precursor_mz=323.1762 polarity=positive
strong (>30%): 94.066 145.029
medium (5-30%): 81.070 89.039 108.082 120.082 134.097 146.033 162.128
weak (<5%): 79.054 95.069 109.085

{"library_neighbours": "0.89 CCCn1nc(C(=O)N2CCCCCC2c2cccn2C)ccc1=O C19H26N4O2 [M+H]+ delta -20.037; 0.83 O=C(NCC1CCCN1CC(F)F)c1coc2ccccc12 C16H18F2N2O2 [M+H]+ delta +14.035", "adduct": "[M+H]+", "neutral_mass": "322.1681", "candidate_formulas": "C13H22N8S (+0.3 ppm), C20H22N2O2 (+2.5 ppm), C10H20F2N8O2 (+3.7 ppm), C17H26N2O2S (-8.0 ppm); 27 CHNOPSFCl formulas within 10 ppm", "formula": "C20H22N2O2", "smiles": "Cn1cccc1C1CCCCCN1C(=O)c1cc2ccccc2o1", "instrument": "Bruker timsTOF Pro 2", "collision_energy": "40 eV", "ccs": "180.2"}
